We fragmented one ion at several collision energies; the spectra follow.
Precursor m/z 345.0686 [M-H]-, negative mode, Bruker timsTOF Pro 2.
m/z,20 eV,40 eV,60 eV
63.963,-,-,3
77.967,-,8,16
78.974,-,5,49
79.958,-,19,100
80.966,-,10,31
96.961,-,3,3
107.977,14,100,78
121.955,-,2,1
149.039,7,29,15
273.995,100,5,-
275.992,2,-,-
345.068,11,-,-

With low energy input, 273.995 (C10H9ClNO4S-) is the prominent product ion; with high energy input, 79.958 (O3S-) is.
- Which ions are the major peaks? 273.995 C10H9ClNO4S-, 149.039 C4H9N2O2S-, 79.958 O3S-, 78.974 HNO2S-, 77.967 NO2S-
- Proposed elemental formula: C14H19ClN2O4S
- Resolved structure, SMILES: O=C(O)C(CNS(=O)(=O)N1CCCC1)Cc1cccc(Cl)c1
